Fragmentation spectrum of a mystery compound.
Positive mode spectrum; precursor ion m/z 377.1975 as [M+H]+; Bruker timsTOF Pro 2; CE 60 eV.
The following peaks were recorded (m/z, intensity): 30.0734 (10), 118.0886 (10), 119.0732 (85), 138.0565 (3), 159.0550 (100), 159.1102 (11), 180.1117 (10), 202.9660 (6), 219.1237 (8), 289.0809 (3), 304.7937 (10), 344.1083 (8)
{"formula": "C22H24N4O2", "smiles": "CC(=O)N1CCc2cc(NC(C)c3nnc(-c4ccc(C)c(C)c4)o3)ccc21"}
